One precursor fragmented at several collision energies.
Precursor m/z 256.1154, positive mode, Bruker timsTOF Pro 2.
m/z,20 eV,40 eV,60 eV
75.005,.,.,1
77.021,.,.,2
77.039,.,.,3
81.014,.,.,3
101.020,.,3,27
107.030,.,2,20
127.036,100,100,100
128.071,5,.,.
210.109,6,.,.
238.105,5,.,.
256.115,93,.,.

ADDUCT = [M+H]+
FORMULA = C13H15F2NO2
SMILES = O=C(O)C1CCCN(Cc2ccc(F)cc2F)C1
